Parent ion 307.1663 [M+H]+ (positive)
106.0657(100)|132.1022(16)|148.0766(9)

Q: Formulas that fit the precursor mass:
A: C17H18N6 (-0.9 ppm), C16H22N2O4 (+3.5 ppm), C14H24F2N2OS (+4.2 ppm); 26 CHNOPSFCl formulas within 10 ppm
Q: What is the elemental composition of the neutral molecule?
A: C16H22N2O4
Q: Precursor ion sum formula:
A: C16H23N2O4+
Q: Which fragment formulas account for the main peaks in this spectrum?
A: 148.0766 C9H10NO+, 132.1022 C6H14NO2+, 106.0657 C7H8N+
Q: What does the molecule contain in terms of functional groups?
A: ester, amide, benzene ring
Q: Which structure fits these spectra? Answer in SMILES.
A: O=C(CN(CC)C(=O)Cc1ccc(NC(C)=O)cc1)OCC
Q: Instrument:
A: Bruker timsTOF Pro 2
Q: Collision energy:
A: 40 eV
Q: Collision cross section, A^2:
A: 178.1
